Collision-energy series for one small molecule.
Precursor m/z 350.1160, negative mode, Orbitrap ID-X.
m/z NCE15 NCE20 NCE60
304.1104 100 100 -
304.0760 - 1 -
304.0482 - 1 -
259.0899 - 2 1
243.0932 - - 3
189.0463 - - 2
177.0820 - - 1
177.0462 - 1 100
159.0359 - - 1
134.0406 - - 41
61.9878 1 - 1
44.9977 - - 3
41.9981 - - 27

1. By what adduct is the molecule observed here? [M+HCOO]-
2. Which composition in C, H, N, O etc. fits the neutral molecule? C15H16FN3O3
3. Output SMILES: C(N)(=O)C1(O)CCN(C(=O)c2cc3c(F)cccc3[nH]2)CC1
